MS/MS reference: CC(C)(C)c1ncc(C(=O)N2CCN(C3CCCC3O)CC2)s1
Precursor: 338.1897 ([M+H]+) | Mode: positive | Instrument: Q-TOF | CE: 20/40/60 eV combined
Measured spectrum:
(83.9906,44.6) = C3H2NS+;(140.0538,45.0) = C7H10NS+;(142.0499,2.7);(153.1395,3.7) = C9H17N2+;(168.0487,57.7) = C8H10NOS+;(169.1344,2.2) = C9H17N2O+;(211.0904,11.4) = C10H15N2OS+;(222.0820,2.6) = C11H14N2OS+;(237.1062,8.0) = C12H17N2OS+;(295.1477,4.1) = C15H23N2O2S+;
(320.1794,4.2) = C17H26N3OS+;(338.1903,100.0) = C17H28N3O2S+
